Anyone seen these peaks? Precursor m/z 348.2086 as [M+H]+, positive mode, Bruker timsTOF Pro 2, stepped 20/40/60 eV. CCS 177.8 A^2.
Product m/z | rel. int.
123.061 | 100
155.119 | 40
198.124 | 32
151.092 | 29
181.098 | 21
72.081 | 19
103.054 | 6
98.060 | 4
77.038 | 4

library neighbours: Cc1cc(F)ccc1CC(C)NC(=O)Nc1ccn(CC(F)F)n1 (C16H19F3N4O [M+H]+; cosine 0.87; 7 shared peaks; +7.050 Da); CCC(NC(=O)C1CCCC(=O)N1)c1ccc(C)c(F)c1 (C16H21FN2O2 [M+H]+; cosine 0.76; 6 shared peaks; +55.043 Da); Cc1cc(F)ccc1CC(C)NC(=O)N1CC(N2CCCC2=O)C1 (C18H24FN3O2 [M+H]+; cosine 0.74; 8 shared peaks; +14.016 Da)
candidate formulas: C19H26FN3O2 (+1.2 ppm), C14H29F4N3S (-1.5 ppm), C14H26F5N3O (+5.0 ppm); 28 CHNOPSFCl formulas within 10 ppm
formula: C19H26FN3O2
fragments: 198.124 C9H16N3O2+; 155.119 C8H15N2O+; 123.061 C8H8F+
smiles: CCC(NC(=O)NCC1CC(=O)N(C2CC2)C1)c1ccc(C)c(F)c1
